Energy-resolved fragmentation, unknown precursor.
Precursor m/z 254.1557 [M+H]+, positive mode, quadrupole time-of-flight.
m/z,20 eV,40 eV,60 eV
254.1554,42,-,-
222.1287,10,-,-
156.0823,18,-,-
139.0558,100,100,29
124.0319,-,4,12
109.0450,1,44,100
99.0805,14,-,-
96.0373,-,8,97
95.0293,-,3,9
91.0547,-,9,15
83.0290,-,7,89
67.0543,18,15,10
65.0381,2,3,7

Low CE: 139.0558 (C8H8FO+) most intense. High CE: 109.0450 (C7H6F+) most intense.
{"formula": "C14H20FNO2", "smiles": "COCC1(NCc2cc(OC)ccc2F)CCC1", "name": "N-[(2-fluoro-5-methoxyphenyl)methyl]-1-(methoxymethyl)cyclobutan-1-amine"}
